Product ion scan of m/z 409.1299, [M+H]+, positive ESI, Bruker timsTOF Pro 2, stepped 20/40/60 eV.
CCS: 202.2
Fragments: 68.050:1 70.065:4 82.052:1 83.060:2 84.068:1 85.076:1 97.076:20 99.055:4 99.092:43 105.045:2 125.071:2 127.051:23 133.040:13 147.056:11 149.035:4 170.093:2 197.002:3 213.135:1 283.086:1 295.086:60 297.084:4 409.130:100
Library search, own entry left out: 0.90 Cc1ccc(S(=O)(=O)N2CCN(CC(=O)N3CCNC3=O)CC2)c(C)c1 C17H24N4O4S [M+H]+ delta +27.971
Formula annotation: C16H20N6O5S
Anyone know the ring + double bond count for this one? 10
Structure, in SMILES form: O=C(CN1CCN(S(=O)(=O)c2ccc3[nH]c(=O)[nH]c3c2)CC1)N1CCNC1=O
